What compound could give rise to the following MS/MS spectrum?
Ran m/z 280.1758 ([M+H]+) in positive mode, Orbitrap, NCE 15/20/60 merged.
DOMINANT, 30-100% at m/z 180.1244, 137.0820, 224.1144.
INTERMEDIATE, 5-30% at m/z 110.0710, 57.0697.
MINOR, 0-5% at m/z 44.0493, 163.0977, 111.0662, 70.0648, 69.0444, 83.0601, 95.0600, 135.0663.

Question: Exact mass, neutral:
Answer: 279.1695
Question: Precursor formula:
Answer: C13H22N5O2+
Question: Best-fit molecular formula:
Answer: C13H21N5O2
Question: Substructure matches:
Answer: aniline nitrogen; carbamate; piperazine; pyrimidine
Question: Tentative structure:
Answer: CC(C)(C)OC(=O)N1CCN(c2ncc(N)cn2)CC1
